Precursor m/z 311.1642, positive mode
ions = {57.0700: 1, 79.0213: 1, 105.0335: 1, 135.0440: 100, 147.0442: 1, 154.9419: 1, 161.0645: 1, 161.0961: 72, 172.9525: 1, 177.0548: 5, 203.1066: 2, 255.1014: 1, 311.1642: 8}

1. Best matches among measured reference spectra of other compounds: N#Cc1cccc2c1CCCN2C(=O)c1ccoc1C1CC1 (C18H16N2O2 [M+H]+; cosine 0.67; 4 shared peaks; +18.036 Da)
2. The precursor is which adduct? [M+H]+
3. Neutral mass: 310.1569
4. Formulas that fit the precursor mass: C20H22O3 (+0.1 ppm), C15H23ClN4O (+2.9 ppm), C15H22F4O2 (+4.3 ppm), C15H31ClS2 (+4.4 ppm); 15 CHNOPSFCl formulas within 5 ppm
5. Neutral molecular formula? C20H22O3
6. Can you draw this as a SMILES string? COc1ccc(C(=O)CC(=O)c2ccc(C(C)(C)C)cc2)cc1
7. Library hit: Avobenzone
8. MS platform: Orbitrap ID-X
9. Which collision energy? NCE 30
